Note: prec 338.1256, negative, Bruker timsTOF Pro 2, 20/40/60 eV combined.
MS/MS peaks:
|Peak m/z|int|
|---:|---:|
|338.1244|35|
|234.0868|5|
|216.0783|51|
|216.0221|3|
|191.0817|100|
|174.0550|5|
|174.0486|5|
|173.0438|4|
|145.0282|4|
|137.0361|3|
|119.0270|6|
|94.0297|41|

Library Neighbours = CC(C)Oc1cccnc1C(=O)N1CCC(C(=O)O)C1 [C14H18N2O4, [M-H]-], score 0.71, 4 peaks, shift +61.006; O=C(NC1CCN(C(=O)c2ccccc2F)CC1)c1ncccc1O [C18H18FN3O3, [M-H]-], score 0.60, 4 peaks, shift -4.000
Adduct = [M-H]-
Neutral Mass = 339.1331
Formula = C17H17N5O3
Groups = amide; pyridine
Smiles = CC(C)C(NC(=O)c1ncccc1O)c1nc(-c2cccnc2)no1
